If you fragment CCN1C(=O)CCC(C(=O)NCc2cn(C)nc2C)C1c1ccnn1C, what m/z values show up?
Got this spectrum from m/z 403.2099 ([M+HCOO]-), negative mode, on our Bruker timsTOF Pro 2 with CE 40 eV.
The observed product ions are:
69.0343:3[C4H5O-] 81.0457:5[C4H5N2-] 112.0396:16[C5H6NO2-] 135.0928:24[C8H11N2-] 178.0989:95[C9H12N3O-] 220.1092:100[C11H14N3O2-] 286.1669:31[C15H20N5O-] 357.2067:3[C18H25N6O2-]
